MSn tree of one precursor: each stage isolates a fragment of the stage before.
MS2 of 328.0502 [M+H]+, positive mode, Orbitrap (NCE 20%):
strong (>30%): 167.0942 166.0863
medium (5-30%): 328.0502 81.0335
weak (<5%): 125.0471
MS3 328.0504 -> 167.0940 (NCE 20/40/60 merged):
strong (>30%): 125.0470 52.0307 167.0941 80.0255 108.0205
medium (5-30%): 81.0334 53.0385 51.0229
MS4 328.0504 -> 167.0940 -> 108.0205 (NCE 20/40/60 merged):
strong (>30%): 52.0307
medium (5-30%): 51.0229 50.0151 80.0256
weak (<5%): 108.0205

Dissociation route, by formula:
C15H16Cl2NO3+ -(C6H3Cl2O)-> C9H13NO2+ -(C3H9N)-> C6H4O2+
formula	C15H15Cl2NO3
smiles	CC(C)NC(=O)c1ccc(COc2cc(Cl)ccc2Cl)o1
